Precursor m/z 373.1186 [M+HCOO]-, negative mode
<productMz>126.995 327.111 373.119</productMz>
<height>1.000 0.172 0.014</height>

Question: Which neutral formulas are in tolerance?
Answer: C18H20ClF3 (-0.5 ppm), C15H21ClN2O4 (+4.3 ppm), C10H19ClF2N6O2 (-6.7 ppm), C20H21ClO2 (-8.0 ppm), C11H23ClFN4O2P (-8.3 ppm); 57 CHNOPSFCl formulas within 10 ppm
Question: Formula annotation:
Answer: C15H21ClN2O4
Question: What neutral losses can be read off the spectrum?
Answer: CH2O2 (formic acid from the adduct) to 327.111
Question: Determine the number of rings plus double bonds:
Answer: 6
Question: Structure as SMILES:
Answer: O(c1cccc(Cl)c1)C(C)CNC(=O)N1CCOC(CO)C1
Question: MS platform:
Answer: Bruker timsTOF Pro 2
Question: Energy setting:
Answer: stepped 20/40/60 eV
Question: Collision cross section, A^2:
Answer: 187.7
